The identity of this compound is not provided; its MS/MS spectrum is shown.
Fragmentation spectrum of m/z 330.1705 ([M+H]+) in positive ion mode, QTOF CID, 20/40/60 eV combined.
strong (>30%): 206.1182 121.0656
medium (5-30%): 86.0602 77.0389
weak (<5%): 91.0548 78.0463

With [M+H]+ as the ion type, we get M = 330.1705 - 1.0073 = 329.1632.
Mass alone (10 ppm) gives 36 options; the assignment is C19H23NO4, error +1.6 ppm, RDBE 9.
Assigned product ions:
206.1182 C12H16NO2+, loss of C7H8O2
121.0656 C8H9O+, loss of C11H15NO3; methoxybenzyl
91.0548 C7H7+, loss of C12H17NO4; benzyl/tropylium
86.0602 C4H8NO+, loss of C15H16O3
78.0463 C6H6+, loss of C13H18NO4
77.0389 C6H5+, loss of C13H19NO4; phenyl
Structure: COc1ccc(CCC(=O)N2CCOCC2c2ccc(C)o2)cc1 (C19H23NO4).
Closely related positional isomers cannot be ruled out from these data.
